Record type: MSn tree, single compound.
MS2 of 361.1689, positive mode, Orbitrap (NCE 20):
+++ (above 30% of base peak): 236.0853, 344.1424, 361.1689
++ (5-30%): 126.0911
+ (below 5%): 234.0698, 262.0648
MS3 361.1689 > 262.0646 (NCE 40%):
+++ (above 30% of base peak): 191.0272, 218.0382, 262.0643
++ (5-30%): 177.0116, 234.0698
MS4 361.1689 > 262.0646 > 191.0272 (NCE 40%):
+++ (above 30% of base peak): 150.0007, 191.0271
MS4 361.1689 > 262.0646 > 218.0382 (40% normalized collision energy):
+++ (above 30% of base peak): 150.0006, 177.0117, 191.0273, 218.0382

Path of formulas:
C18H25N4O2S+ -(C6H13N)-> C12H12N3O2S+ -(C3H5NO)-> C9H7N2OS+
C18H25N4O2S+ -(C6H13N)-> C12H12N3O2S+ -(C2H4O)-> C10H8N3OS+
How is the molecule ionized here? [M+H]+. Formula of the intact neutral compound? C18H24N4O2S. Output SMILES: NC1CCCC(C(=O)Nc2ccc3nc(N4CCOCC4)sc3c2)C1.
